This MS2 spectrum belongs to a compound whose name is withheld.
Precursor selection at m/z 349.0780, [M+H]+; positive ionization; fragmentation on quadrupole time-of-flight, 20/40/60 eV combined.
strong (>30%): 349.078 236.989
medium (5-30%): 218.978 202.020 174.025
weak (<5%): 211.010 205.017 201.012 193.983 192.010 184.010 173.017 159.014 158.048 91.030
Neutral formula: C17H17ClN2O2S
Any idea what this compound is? rac-(2R,3S)-N-[2-(5-chlorothiophen-2-yl)pyridin-3-yl]-2-cyclopropyloxolane-3-carboxamide
Connectivity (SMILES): O=C(Nc1cccnc1-c1ccc(Cl)s1)C1CCOC1C1CC1
